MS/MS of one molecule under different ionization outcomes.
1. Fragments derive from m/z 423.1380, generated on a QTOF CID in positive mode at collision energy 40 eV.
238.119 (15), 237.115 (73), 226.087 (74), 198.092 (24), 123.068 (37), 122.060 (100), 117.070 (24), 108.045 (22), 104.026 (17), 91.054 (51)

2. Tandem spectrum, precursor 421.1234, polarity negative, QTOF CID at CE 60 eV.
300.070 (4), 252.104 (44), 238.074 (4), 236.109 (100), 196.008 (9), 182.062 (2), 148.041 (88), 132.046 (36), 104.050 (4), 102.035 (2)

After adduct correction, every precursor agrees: 422.1307 from 423.1380 as [M+H]+; 422.1307 from 421.1234 as [M-H]-.
Q: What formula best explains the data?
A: C23H22N2O4S
Q: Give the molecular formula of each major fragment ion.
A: from the [M-H]- precursor, 300.070 C16H14NO3S-; 236.109 C16H14NO-; 196.008 C8H6NO3S-; 132.046 C8H6NO-; 104.050 C7H6N-
Q: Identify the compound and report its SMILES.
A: COc1ccc(NS(=O)(=O)c2ccc(C(=O)N3CC(c4ccccc4)C3)cc2)cc1
